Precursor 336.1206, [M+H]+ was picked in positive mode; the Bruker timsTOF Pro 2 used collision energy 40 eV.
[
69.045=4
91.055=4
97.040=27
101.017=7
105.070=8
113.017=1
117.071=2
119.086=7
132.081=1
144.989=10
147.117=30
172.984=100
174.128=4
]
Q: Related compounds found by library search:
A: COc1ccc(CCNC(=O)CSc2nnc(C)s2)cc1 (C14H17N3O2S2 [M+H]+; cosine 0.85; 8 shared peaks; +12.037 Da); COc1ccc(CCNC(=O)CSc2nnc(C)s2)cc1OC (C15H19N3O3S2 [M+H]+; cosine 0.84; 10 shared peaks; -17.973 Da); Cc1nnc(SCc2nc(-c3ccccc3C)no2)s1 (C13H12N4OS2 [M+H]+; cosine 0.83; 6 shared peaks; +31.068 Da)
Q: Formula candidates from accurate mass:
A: C16H21N3OS2 (+2.1 ppm), C10H19Cl2N9 (-2.2 ppm), C14H26NO2PS2 (-2.8 ppm), C14H12F3N7 (+8.0 ppm); 66 CHNOPSFCl formulas within 10 ppm
Q: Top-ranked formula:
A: C16H21N3OS2
Q: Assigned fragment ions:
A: 174.128 C12H16N+; 172.984 C5H5N2OS2+; 147.117 C11H15+; 144.989 C4H5N2S2+; 119.086 C9H11+; 105.070 C8H9+; 101.017 C3H5N2S+; 91.055 C7H7+
Q: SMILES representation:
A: Cc1nnc(SCC(=O)NCCc2ccc(C(C)C)cc2)s1
